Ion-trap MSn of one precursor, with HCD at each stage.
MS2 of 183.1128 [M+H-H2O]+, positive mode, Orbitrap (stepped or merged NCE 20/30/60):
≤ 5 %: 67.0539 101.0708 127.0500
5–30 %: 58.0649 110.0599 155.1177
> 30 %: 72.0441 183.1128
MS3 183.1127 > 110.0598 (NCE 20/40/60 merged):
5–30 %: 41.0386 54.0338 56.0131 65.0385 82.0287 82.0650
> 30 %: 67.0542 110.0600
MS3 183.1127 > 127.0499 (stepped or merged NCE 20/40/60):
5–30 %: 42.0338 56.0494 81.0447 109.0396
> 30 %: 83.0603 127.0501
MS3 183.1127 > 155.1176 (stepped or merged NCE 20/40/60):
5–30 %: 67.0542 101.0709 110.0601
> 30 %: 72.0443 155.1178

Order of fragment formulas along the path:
C9H15N2O2+ -(C3H7NO)-> C6H8NO+
C9H15N2O2+ -(C4H8)-> C5H7N2O2+
C9H15N2O2+ -(CO)-> C8H15N2O+
1. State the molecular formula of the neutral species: C9H16N2O3
2. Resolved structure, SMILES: CN(C)C(=O)N1CCCC(C(=O)O)C1
